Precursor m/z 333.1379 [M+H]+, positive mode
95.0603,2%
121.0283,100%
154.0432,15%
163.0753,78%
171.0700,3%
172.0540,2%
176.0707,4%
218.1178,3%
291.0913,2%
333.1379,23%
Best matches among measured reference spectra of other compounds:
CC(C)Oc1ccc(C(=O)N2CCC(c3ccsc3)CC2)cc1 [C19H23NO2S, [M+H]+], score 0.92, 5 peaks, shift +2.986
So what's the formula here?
C16H20N4O2S
Determine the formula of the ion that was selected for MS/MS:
C16H21N4O2S+
Product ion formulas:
176.0707 C10H10NO2+; 163.0753 C10H11O2+; 154.0432 C6H8N3S+; 121.0283 C7H5O2+
Which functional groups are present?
amide, benzene ring
In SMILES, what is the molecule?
Cc1nnc(N2CC(NC(=O)c3ccc(OC(C)C)cc3)C2)s1
Which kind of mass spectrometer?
Orbitrap ID-X
Which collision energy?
NCE 30
